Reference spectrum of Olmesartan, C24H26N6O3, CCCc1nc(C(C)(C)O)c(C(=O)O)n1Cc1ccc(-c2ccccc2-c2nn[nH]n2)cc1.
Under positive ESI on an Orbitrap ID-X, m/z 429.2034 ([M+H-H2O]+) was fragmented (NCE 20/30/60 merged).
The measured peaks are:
**+++ (> 30 %)** 207.0918
**++ (5–30 %)** 153.0698, 178.0778, 179.0858, 180.0809, 190.0652, 191.0730, 192.0683, 195.1128, 205.0762, 206.0840, 235.0982
**+ (≤ 5 %)** 136.0616, 177.1026
